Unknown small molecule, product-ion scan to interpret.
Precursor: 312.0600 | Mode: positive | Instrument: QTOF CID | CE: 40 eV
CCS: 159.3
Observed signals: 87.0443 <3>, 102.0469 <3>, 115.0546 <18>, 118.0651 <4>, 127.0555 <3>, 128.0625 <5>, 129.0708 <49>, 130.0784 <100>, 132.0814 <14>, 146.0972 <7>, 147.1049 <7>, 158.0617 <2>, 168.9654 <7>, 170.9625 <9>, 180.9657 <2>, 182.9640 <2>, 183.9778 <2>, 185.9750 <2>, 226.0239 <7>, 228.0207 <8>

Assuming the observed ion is [M+H]+, M is 312.0600 - 1.0073 = 311.0527 Da.
Allowing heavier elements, C14H18BrNO2 fits at +2.0 ppm (RDBE 6).
What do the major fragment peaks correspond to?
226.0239 C10H13BrN+, loss of C4H6O2
168.9654 C7H6Br+, loss of C7H13NO2
147.1049 C10H13N+, loss of C4H6BrO2
146.0972 C10H12N+, loss of C4H7BrO2
130.0784 C10H10+, loss of C4H9BrNO2
129.0708 C10H9+, loss of C4H10BrNO2
128.0625 C10H8+, loss of C4H11BrNO2
115.0546 C9H7+, loss of C5H12BrNO2
Record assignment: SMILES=COCCC(=O)NCC1(c2ccccc2Br)CC1; formula=C14H18BrNO2
